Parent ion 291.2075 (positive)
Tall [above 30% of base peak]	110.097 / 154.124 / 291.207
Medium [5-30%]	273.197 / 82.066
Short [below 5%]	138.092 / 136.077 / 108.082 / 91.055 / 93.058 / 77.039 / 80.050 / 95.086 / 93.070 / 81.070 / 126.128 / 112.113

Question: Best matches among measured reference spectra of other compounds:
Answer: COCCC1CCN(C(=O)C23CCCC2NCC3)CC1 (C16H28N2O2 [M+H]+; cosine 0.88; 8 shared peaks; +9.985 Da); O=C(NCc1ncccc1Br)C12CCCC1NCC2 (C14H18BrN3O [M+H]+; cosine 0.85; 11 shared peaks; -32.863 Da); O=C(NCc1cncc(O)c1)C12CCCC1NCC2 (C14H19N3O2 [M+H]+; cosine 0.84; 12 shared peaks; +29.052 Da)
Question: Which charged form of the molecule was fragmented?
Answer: [M+H]+
Question: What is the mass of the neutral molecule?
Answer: 290.1994
Question: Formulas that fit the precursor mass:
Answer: C17H26N2O2 (+2.7 ppm), C10H23FN8O (+8.1 ppm), C12H24F2N6 (-9.7 ppm); 9 CHNOPSFCl formulas within 10 ppm
Question: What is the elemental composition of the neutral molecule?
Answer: C17H26N2O2
Question: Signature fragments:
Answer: 91.055 = benzyl/tropylium
Question: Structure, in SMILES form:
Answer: CCc1ccc(O)c(NC(=O)CC(C)C2CCCNC2)c1
Question: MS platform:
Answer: Bruker timsTOF Pro 2
Question: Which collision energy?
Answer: 20/40/60 eV combined
Question: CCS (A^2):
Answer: 177.4
